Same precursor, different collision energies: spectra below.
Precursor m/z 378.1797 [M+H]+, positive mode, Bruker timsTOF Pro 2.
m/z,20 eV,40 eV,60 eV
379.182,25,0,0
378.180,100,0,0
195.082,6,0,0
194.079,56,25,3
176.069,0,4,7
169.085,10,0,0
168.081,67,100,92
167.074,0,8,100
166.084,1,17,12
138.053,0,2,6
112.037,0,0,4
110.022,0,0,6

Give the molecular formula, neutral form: C20H22F3N3O
Structure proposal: O=C(NC(c1ccccc1)c1ccccn1)C1CCN(CC(F)(F)F)CC1
